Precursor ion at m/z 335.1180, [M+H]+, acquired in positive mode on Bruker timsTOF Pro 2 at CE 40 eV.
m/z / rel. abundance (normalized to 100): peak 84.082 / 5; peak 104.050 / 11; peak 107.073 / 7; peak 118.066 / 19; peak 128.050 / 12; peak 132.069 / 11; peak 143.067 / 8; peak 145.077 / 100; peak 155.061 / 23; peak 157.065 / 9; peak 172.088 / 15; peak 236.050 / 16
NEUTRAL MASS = 334.1100
PRECURSOR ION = C15H19N4O3S+
FRAGMENTS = 155.061 C10H7N2+; 145.077 C9H9N2+; 118.066 C8H8N+
DIAGNOSTIC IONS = 84.082 = tetrahydropyridinium (piperidine type)
FORMULA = C15H18N4O3S
RDBE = 9
GROUPS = lactam, aniline nitrogen, sulfonamide, benzene ring, pyrazole
SMILES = O=C1CCCCN1Cc1cccc(NS(=O)(=O)c2cn[nH]c2)c1
